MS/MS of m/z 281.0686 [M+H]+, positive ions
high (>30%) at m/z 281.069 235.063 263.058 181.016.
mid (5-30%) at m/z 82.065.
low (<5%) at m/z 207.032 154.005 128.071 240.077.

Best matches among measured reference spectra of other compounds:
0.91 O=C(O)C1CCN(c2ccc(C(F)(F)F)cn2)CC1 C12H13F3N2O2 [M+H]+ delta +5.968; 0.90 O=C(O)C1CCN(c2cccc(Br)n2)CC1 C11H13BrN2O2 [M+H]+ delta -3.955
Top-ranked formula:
C13H13ClN2O3
Identify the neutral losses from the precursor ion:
H2O (water) to 263.058, CH2O2 (formic acid (or H2O + CO)) to 235.063
Notes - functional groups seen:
carboxylic acid; benzene ring; piperidine; aryl chloride
Compound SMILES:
O=C(O)C1CCN(c2noc3ccc(Cl)cc23)CC1
Which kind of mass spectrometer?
Orbitrap ID-X
Which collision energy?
NCE 20%
